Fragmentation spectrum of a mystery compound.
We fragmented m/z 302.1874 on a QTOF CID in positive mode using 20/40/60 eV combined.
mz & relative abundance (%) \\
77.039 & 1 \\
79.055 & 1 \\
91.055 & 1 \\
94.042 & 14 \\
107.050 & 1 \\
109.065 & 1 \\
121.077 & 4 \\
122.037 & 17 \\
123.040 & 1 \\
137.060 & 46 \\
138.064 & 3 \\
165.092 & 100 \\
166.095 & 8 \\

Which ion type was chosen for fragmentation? [M+H]+
Determine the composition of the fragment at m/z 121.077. C7H9N2+
Best-fit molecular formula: C17H23N3O2
What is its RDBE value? 8
Tentative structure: CCOc1cc(CNC2CCCc3cn[nH]c32)ccc1OC
Compound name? N-[(3-ethoxy-4-methoxyphenyl)methyl]-4,5,6,7-tetrahydro-1H-indazol-7-amine
